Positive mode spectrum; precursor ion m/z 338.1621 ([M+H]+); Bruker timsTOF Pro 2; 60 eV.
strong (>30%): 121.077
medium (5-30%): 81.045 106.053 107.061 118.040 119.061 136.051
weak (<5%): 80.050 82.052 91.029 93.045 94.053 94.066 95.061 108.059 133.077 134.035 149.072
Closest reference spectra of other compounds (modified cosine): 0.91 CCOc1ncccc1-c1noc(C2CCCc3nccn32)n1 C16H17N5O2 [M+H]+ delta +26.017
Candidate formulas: C12H24ClF4N3O (+1.2 ppm), C18H19N5O2 (+2.8 ppm), C10H20F5N5O2 (+3.3 ppm), C18H27NOS2 (+4.2 ppm), C23H19N3 (-9.1 ppm); 36 CHNOPSFCl formulas within 10 ppm
So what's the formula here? C18H19N5O2
Substructure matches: pyridine; imidazole
What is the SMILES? c1cn2c(n1)CCCC2c1nc(-c2ccc(OCC3CC3)nc2)no1
